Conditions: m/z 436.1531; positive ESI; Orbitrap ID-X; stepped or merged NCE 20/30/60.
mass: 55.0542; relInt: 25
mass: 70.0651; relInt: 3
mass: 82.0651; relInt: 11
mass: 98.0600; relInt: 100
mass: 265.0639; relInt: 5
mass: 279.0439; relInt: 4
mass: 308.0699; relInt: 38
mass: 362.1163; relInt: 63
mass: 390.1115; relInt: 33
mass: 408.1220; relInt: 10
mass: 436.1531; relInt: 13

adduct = [M+H]+
formula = C20H25N3O6S
neutral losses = C2H4 (ethylene) to 408.1220; C2H6O (ethanol) to 390.1115
rdbe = 10
name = ETHYL 1-{[3-(PYRROLIDINE-1-CARBONYL)-1,2-BENZOXAZOL-5-YL]SULFONYL}PIPERIDINE-4-CARBOXYLATE
smiles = CCOC(=O)C1CCN(S(=O)(=O)c2ccc3onc(C(=O)N4CCCC4)c3c2)CC1
